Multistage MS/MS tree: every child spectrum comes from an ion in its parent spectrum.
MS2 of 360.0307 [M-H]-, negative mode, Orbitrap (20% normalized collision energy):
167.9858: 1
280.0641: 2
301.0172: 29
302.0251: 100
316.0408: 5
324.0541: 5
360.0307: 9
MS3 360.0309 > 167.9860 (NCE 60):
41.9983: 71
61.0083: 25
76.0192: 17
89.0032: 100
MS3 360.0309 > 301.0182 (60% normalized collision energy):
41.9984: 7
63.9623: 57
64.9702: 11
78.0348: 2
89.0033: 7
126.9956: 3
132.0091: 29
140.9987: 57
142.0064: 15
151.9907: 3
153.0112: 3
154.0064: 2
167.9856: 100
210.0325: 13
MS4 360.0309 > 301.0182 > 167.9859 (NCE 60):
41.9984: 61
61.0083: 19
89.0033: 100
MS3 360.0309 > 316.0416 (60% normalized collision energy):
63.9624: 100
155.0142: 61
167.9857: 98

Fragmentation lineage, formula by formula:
C14H15ClNO6S- -(C7H12O4S)-> C7H3ClNO2-
C14H15ClNO6S- -(C2H3O2)-> C12H12ClNO4S- -(C5H9O2S)-> C7H3ClNO2-
C14H15ClNO6S- -(CO2)-> C13H15ClNO4S-
FORMULA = C14H16ClNO6S
NAME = 2-{2-chloro-4-[2-(1,1-dioxo-1lambda6-thiolan-3-yl)acetamido]phenoxy}acetic acid
SMILES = O=C(O)COc1ccc(NC(=O)CC2CCS(=O)(=O)C2)cc1Cl
